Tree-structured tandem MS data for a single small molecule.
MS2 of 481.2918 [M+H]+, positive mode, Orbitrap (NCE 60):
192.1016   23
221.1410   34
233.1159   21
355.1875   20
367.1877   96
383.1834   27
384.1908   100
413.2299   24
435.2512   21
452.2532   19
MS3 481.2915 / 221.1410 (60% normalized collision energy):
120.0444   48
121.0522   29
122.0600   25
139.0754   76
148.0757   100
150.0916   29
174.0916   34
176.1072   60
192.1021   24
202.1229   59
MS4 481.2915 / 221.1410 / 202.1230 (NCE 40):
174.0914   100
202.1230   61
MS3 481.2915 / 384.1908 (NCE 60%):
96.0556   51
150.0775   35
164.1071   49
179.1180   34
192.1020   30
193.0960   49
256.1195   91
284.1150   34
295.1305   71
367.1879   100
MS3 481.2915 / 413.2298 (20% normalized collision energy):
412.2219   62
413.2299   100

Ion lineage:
C26H37N6O3+, minus C13H18N5O gives C13H19NO2+, minus H3O gives C13H16NO+
C26H37N6O3+, minus C7H13 gives C19H24N6O3+
C26H37N6O3+, minus C5H8 gives C21H29N6O3+
{"formula": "C26H36N6O3", "class": "Phenylpiperidines", "smiles": "CCOc1cc(N2CCC(O)CC2)ccc1Nc1ncc2c(n1)N(C1CCCC1)CCC(=O)N2C", "name": "Mps1-IN-2"}
